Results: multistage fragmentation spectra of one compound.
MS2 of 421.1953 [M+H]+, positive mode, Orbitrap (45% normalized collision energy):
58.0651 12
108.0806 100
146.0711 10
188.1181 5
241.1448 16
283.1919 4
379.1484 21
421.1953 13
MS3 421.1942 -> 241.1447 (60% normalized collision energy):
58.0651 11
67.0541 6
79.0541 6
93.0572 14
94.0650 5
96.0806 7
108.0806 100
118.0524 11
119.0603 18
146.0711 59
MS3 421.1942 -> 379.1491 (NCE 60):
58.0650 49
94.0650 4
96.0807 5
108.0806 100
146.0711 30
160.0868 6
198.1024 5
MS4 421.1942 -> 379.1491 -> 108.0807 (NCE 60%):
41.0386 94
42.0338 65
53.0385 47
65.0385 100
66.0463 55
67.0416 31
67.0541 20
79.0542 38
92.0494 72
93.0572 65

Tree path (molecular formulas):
C20H24F3N6O+ -(C6H7F3N2O)-> C14H17N4+
C20H24F3N6O+ -(C3H6)-> C17H18F3N6O+ -(C10H8F3N5O)-> C7H10N+
1. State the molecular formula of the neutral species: C20H23F3N6O
2. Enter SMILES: CC(C)n1c(N2CC3CN(Cc4nnc(C(F)(F)F)o4)CC3C2)nc2ccccc21
